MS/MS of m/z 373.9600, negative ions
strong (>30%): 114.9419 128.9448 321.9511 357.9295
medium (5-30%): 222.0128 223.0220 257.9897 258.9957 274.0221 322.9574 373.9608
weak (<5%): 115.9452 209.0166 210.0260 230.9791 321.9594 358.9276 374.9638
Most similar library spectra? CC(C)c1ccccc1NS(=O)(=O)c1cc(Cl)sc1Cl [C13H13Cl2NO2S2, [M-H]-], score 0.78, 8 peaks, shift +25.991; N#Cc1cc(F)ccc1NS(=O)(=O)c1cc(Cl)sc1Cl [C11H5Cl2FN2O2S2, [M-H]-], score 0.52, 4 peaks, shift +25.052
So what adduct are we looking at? [M-H]-
Enter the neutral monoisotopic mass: 374.9670
Which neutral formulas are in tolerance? C13H11Cl2N3O2S2 (+0.8 ppm), C7H13Cl2F2N3O4S2 (-5.3 ppm), C8H17Cl2FNO4PS2 (-6.7 ppm), C8H6F4N5O2PS2 (+9.6 ppm), C16H7Cl2N3O2S (+9.8 ppm); 127 CHNOPSFCl formulas within 10 ppm
What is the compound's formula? C13H11Cl2N3O2S2
Which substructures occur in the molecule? aniline nitrogen; nitrile; sulfonamide; benzene ring; thiophene; aryl chloride
2D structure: CN(C)c1ccc(C#N)c(NS(=O)(=O)c2cc(Cl)sc2Cl)c1
Instrument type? Bruker timsTOF Pro 2
Collision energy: 40 eV
Collision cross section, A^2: 176.9
